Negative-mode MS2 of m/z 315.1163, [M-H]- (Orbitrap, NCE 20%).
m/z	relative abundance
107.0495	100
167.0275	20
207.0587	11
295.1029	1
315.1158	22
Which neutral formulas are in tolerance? C15H22FO4P (-1.3 ppm), C17H20N2O2S (-3.1 ppm), C8H22FN6O2PS (-3.4 ppm), C11H25ClN2O4S (+3.9 ppm), C12H23F2O5P (-4.9 ppm); 26 CHNOPSFCl formulas within 5 ppm. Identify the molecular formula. C17H20N2O2S. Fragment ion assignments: 207.0587 C10H11N2OS-, 167.0275 C7H7N2OS-, 107.0495 C7H7O-. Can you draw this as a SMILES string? Cc1ccc(OCCCSc2nc(=O)c3c([nH]2)CCC3)cc1.
